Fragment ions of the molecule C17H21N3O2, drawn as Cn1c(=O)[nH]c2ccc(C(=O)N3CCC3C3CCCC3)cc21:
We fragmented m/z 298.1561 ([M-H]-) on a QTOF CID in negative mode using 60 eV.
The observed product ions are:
strong (>30%): 146.0485
medium (5-30%): 132.0322 147.0559 160.0283
weak (<5%): 131.0259 157.0285
Ion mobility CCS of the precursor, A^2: 181.1
